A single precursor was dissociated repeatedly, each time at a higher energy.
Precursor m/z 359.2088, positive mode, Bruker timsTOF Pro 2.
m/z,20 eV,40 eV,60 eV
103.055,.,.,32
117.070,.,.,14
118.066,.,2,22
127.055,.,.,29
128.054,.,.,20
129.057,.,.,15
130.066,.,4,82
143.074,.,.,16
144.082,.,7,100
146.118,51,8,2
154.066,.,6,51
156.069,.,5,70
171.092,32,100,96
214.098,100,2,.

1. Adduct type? [M+H]+
2. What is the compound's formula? C19H26N4O3
3. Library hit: 2-(ethoxymethyl)-N-{[2-(3-methyl-1H-pyrazol-1-yl)phenyl]methyl}morpholine-4-carboxamide
4. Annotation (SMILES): CCOCC1CN(C(=O)NCc2ccccc2-n2ccc(C)n2)CCO1
